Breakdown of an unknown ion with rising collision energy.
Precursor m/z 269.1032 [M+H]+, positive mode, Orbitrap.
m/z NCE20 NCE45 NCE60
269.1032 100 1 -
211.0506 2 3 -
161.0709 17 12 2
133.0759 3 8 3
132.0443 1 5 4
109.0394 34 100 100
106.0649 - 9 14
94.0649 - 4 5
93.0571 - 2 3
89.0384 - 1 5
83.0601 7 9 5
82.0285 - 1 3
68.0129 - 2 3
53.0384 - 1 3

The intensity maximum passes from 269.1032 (C14H13N4O2+) at low energy to 109.0394 (C5H5N2O+) at high energy.
Formula: C14H12N4O2
Smiles: Cc1[nH]ncc1C(=O)Nc1cccc(-c2cnco2)c1
